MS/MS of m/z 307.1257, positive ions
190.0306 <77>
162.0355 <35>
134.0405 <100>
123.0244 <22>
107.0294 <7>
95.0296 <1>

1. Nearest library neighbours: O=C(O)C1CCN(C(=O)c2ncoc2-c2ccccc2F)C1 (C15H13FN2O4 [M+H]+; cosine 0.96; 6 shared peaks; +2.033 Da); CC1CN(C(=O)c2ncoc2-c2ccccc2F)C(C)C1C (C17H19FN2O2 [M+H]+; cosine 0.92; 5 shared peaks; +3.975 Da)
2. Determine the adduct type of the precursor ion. [M+H]+
3. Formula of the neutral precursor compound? C16H16F2N2O2
4. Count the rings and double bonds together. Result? 9
5. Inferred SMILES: CC1CCN(C(=O)c2ncoc2-c2ccccc2F)CC1F
6. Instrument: Bruker timsTOF Pro 2
7. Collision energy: 40 eV
8. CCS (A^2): 161.2
